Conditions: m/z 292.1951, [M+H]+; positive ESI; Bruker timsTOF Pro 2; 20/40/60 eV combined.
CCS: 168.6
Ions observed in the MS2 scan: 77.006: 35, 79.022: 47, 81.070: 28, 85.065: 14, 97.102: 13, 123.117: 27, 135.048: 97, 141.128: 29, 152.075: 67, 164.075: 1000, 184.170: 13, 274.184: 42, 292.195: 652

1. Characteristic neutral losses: H2O (water) to 274.184
2. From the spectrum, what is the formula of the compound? C14H29NO3S
3. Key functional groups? secondary amine
4. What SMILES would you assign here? CCS(=O)(=O)CC(C)NCC1CCOC1C(C)(C)C
